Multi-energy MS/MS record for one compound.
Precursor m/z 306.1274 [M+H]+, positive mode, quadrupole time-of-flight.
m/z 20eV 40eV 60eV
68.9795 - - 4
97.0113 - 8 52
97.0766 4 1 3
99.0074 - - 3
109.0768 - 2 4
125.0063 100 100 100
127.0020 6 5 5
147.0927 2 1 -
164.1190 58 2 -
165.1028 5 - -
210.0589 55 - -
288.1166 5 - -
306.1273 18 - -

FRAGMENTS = 210.0589 C10H12NO2S+; 164.1190 C9H14N3+; 125.0063 C6H5OS+; 97.0113 C5H5S+
FORMULA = C15H19N3O2S
SMILES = Cc1cscc1C(=O)NC1CCOC1c1cnn(C)c1C
